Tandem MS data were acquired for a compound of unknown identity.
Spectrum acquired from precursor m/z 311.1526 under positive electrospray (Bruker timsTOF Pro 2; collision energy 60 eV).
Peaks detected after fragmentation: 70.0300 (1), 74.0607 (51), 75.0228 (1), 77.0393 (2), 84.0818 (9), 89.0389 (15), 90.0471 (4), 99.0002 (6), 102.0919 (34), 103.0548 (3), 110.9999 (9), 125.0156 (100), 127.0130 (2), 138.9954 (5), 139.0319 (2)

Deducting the [M+H]+ adduct from the precursor gives 311.1526 - 1.0073 = 310.1453 Da.
Elemental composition C16H23ClN2O2 (+1.7 ppm, RDBE 6), picked from 32 formulas within 10 ppm.
Interpreting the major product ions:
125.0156 C7H6Cl+, loss of C9H18N2O2; chlorobenzyl
110.9999 C6H4Cl+, loss of C10H20N2O2
102.0919 C5H12NO+, loss of C11H12ClNO
84.0818 C5H10N+, loss of C11H14ClNO2
74.0607 C3H8NO+, loss of C13H16ClNO
Structural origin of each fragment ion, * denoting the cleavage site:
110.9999 *c1ccccc1Cl
102.0919 *N1CCCOCC1
Our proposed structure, CC(C)(CNC(=O)N1CCCOCC1)c1ccccc1Cl, matches the formula C16H23ClN2O2.
